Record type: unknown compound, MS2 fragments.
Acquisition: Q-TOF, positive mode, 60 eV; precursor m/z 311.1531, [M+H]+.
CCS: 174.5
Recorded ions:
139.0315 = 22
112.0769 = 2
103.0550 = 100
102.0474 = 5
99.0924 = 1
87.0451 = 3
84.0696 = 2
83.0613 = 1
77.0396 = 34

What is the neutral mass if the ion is [M+H]+? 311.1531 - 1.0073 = 310.1458 Da.
The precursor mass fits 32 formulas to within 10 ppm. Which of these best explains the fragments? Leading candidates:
C14H22N4O2S -1.7 ppm, 100%
C11H20F2N4O4 +1.8 ppm, 100%
C16H23ClN2O2 +3.3 ppm, 100%
C15H23N2O3P +3.9 ppm, 100%
C14H19FN4O3 +5.5 ppm, 100%
Fragment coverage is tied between C16H23ClN2O2 and C14H22N4O2S; the assignment is C16H23ClN2O2 (+3.3 ppm, RDBE 6).
Fragments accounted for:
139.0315 C8H8Cl+, loss of C8H16N2O2
103.0550 C8H7+, loss of C8H17ClN2O2
102.0474 C8H6+, loss of C8H18ClN2O2
77.0396 C6H5+, loss of C10H19ClN2O2; phenyl
Rough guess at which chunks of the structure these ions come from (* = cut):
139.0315 *C(C)c1ccccc1Cl
103.0550 *c1ccccc1C(*)C
102.0474 *c1ccccc1C(*)C
77.0396 *c1ccccc1*
Conclusion: 4-{4-[1-(2-chlorophenyl)ethyl]piperazin-1-yl}butanoic acid, C16H23ClN2O2, CC(c1ccccc1Cl)N1CCN(CCCC(=O)O)CC1.
